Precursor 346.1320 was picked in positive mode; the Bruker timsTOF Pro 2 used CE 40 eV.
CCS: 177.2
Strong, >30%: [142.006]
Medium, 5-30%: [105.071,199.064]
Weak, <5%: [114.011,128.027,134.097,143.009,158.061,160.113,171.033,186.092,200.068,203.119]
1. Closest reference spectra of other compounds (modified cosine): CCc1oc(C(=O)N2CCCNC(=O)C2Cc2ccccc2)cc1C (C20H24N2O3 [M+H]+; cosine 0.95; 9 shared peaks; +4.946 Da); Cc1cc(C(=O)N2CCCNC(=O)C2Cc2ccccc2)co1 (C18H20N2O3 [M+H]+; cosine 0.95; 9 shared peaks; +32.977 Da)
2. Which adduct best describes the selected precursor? [M+H]+
3. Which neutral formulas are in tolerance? C18H20ClN3O2 (+0.9 ppm), C13H20ClF4N3O (+4.7 ppm), C12H22ClF2N3O4 (-5.7 ppm), C13H26ClFNO4P (-7.2 ppm), C15H24ClN3O2S (-8.8 ppm); 64 CHNOPSFCl formulas within 10 ppm
4. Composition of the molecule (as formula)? C18H20ClN3O2
5. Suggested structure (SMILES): Cn1cc(Cl)cc1C(=O)N1CCCNC(=O)C1Cc1ccccc1
6. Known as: 3-benzyl-4-(4-chloro-1-methyl-1H-pyrrole-2-carbonyl)-1,4-diazepan-2-one
